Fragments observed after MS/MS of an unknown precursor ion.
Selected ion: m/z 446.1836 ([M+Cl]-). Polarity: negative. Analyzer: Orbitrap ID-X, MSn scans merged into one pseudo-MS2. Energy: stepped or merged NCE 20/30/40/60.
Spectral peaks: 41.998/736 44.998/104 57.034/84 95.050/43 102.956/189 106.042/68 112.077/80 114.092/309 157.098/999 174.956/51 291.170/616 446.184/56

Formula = C23H29N3O4
Smiles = COc1ccc(CCNC(=O)NC2CCCC(OC(=O)Nc3ccccc3)C2)cc1
